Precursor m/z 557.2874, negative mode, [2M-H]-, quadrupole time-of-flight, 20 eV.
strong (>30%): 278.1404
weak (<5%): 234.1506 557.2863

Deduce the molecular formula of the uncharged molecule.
C15H21NO4
Enter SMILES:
Cc1cc(CNC(=O)C2CCCC2(C)C)oc1C(=O)O
